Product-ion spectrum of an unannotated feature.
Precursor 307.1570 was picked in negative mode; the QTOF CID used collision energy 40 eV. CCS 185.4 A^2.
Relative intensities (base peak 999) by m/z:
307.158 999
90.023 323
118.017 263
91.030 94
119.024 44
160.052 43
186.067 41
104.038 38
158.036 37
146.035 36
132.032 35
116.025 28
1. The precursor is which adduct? [M-H]-
2. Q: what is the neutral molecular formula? C18H20N4O
3. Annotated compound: 4-[4-(2,5-dimethylphenyl)piperazine-1-carbonyl]-1H-pyrrole-2-carbonitrile
4. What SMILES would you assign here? Cc1ccc(C)c(N2CCN(C(=O)c3c[nH]c(C#N)c3)CC2)c1
